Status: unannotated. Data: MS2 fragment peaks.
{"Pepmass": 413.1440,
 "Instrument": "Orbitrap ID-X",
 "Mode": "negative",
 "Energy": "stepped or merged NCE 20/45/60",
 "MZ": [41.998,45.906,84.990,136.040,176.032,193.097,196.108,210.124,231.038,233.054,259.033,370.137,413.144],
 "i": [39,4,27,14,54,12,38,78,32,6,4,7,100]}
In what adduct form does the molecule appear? [M-H]-
Q: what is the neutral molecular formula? C18H21F3N4O4
SMILES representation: C12(CCN(CC)CC1)NC(=O)N(CC(=O)Nc1ccc(OC(F)(F)F)cc1)C2=O
